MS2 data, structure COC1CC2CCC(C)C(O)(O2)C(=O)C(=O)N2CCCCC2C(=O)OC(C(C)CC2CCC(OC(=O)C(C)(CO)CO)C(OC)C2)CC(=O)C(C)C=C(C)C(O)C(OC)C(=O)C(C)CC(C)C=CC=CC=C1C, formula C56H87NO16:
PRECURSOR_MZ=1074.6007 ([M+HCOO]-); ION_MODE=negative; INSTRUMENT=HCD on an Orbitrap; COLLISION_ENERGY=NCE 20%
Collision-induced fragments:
{"mz": [168.0660, 261.1849, 437.2533, 546.3447, 590.3329, 1028.5928], "i": [181, 495, 999, 211, 716, 374], "ion": ["", "", "", "", "", "C56H86NO16-"]}
